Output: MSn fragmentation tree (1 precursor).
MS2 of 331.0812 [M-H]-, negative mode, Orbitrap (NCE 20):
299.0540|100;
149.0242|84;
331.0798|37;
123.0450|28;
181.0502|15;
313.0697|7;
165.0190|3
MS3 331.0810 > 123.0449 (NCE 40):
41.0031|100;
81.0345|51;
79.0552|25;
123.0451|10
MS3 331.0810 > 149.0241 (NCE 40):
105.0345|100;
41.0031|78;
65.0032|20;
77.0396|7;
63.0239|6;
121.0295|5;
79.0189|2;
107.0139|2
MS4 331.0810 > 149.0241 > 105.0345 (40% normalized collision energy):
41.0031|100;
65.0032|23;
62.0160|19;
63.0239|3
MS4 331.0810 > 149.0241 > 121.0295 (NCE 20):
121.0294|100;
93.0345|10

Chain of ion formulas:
C17H15O7- -(C10H8O5)-> C7H7O2-
C17H15O7- -(C9H10O4)-> C8H5O3- -(CO2)-> C7H5O-
C17H15O7- -(C9H10O4)-> C8H5O3- -(CO)-> C7H5O2-
Q: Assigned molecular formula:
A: C17H16O7
Q: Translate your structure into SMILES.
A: COC(=O)c1cc(OC)cc(O)c1C(=O)c1c(O)cc(C)cc1O
Q: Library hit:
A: Isosulochrin
